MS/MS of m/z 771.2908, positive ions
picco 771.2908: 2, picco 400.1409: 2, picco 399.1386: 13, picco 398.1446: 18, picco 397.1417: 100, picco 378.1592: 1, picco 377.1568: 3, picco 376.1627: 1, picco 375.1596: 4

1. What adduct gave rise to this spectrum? [2M+Na]+
2. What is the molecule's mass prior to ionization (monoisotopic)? 374.1510
3. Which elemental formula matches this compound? C19H23ClN4O2
4. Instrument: Bruker timsTOF Pro 2
5. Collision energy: stepped 20/40/60 eV
6. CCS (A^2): 268.0
